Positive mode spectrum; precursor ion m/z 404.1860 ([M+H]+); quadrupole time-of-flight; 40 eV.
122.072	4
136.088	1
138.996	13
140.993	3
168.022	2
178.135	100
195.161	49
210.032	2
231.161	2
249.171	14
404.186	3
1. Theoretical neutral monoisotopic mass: 403.1775
2. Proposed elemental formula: C20H26ClN5O2
3. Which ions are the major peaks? 249.171 C13H21N4O+, 195.161 C10H19N4+, 138.996 C7H4ClO+
4. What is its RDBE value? 10
5. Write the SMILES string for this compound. O=C(CCNC(=O)c1ccc(Cl)cc1)NCCCc1nnc2n1CCCCC2
